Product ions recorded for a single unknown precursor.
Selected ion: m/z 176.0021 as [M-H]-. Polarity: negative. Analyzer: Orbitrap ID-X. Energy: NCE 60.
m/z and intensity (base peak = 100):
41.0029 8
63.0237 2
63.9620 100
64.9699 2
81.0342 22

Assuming [M-H]-, what neutral mass results? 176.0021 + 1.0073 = 177.0094 Da.
My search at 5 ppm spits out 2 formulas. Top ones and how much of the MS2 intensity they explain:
C8H4ClN3 0.0 ppm, 1%
C5H7NO4S -1.1 ppm, 100%
C8H4ClN3 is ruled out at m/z 63.9620, a fragment that C5H7NO4S explains as O2S-.
Most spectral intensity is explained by C5H7NO4S; it sits at -1.1 ppm with RDBE 3.
Diagnostic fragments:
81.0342 C5H5O-, loss of HNO3S
63.9620 O2S-, loss of C5H6NO2
Pieces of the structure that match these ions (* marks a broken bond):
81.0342 *c1ccc(C)o1
Hit: Cimlanod, C5H7NO4S, Cc1ccc(S(=O)(=O)NO)o1
